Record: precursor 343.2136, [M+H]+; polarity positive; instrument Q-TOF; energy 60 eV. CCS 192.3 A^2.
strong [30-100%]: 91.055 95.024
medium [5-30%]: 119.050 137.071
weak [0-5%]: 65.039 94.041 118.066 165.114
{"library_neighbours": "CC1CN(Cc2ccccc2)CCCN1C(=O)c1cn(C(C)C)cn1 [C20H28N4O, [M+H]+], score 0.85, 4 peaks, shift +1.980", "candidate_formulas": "C10H28FN8O2P (+1.9 ppm), C19H26N4O2 (+2.2 ppm), C9H27FN10OS (-3.2 ppm), C19H34OS2 (+3.6 ppm), C12H23FN10O (+6.7 ppm); 33 CHNOPSFCl formulas within 10 ppm", "formula": "C19H26N4O2", "smiles": "CCCn1cc(C(=O)NC(C)C(C)NC(=O)c2ccccc2C)cn1", "name": "2-methyl-N-{3-[(1-propyl-1H-pyrazol-4-yl)formamido]butan-2-yl}benzamide"}
